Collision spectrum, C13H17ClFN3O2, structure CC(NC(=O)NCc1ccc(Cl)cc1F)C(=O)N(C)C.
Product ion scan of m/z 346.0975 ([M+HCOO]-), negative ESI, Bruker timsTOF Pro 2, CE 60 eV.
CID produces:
intense (over 30%): [128.992 [C6H3ClF-]]
moderate (5 to 30%): [108.985 [C6H2Cl-]; 164.081; 164.999; 183.031 [C8H8ClN2O-]]
Ion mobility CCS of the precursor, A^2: 179.2
